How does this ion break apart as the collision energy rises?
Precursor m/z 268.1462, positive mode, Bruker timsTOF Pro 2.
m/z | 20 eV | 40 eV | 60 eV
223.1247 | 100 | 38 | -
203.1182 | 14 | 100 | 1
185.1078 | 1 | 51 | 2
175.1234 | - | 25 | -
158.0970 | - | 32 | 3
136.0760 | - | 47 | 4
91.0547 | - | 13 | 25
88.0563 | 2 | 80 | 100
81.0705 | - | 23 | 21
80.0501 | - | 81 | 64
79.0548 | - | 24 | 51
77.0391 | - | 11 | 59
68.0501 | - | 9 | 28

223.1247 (C12H16FN2O+) dominates at low energy and 88.0563 (C4H7FN+) at high energy.
{"adduct": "[M+H]+", "fragments": "223.1247 C12H16FN2O+, 203.1182 C12H15N2O+, 185.1078 C12H13N2+, 175.1234 C11H15N2+, 136.0760 C8H10NO+, 88.0563 C4H7FN+, 68.0501 C4H6N+", "formula": "C13H18FN3O2", "smiles": "NC(=O)C1CC(F)CN1Cc1noc2c1CCCC2"}
